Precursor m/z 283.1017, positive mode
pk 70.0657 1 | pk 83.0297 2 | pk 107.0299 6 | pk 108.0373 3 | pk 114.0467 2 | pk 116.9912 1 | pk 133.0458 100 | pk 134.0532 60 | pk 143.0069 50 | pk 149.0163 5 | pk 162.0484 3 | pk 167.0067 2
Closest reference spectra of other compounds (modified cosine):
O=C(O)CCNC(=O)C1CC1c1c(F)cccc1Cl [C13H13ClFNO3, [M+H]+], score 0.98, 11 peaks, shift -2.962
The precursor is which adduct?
[M+H]+
Based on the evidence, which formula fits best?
C14H16ClFN2O
SMILES:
NC1CCN(C(=O)C2CC2c2c(F)cccc2Cl)C1
Which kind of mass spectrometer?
Bruker timsTOF Pro 2
CE:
60 eV
Collision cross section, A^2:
160.9
